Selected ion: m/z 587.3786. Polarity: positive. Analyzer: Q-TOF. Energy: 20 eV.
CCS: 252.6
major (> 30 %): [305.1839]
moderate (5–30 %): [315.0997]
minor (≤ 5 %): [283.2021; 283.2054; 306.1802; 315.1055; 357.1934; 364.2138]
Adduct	[2M+Na]+
Formula	C15H26N2O3
Fragments	305.1839 C15H26N2NaO3+
Rdbe	4
